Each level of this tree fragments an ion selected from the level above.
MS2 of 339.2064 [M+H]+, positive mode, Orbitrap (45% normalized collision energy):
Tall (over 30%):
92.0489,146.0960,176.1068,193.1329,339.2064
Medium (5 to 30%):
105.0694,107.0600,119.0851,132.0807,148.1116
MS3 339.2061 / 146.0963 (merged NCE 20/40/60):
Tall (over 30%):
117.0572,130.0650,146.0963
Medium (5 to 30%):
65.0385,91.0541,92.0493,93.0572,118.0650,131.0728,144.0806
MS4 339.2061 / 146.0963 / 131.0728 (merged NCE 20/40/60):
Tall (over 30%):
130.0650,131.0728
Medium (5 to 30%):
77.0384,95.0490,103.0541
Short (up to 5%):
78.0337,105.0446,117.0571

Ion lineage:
C21H27N2O2+, minus C11H15NO2 gives C10H12N+, minus CH3 gives C9H9N+
Suggest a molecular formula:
C21H26N2O2
Structure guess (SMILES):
Cc1ccccc1CCC(=O)NC(c1cccnc1)C1CCOCC1
